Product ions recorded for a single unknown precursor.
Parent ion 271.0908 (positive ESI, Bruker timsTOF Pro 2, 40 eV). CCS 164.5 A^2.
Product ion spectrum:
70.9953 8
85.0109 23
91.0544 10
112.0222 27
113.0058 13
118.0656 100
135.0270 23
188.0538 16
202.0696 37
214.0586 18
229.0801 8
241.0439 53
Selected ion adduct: [M+H]+. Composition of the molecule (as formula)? C15H14N2OS. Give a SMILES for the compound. Cc1cccc(-c2nc(-c3c(C)noc3C)cs2)c1.
